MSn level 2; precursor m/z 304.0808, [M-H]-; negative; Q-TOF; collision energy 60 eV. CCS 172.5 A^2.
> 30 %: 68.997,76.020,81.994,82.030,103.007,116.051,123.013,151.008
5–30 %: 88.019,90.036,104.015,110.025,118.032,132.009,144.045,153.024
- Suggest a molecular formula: C13H14F3NO4
- Structure, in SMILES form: O=C(O)c1coc(C(=O)N(CC2CCC2)CC(F)(F)F)c1
- Assigned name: 5-[(cyclobutylmethyl)(2,2,2-trifluoroethyl)carbamoyl]furan-3-carboxylic acid
